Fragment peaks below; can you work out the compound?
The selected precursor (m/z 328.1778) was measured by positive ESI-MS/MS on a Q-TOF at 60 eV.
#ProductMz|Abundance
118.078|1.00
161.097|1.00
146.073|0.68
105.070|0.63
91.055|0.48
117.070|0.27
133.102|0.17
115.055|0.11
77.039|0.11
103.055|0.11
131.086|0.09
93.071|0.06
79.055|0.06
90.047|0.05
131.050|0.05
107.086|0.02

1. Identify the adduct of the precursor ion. [M+H]+
2. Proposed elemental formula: C17H21N5O2
3. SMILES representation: C1C(n2cc(C(N)=O)nn2)CN1C(=O)c1ccc(C(C)(C)C)cc1
